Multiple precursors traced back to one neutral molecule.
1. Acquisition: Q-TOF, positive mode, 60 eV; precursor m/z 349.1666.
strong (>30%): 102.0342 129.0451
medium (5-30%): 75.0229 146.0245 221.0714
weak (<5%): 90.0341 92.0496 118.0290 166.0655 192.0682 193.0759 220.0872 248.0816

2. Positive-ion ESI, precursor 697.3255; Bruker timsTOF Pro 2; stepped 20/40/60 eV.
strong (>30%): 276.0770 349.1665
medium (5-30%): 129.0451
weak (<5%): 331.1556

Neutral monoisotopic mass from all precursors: 348.1593 from 349.1666 as [M+H]+; 348.1591 from 697.3255 as [2M+H]+.
Question: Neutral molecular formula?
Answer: C20H20N4O2
Question: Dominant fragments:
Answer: from the [2M+H]+ precursor, 349.1665 C20H21N4O2+; 276.0770 C16H10N3O2+; 129.0451 C8H5N2+
Question: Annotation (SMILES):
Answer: CCN(CC)C(=O)c1cccc(NC(=O)c2cnc3ccccc3n2)c1
Question: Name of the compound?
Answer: N-[3-(diethylcarbamoyl)phenyl]quinoxaline-2-carboxamide
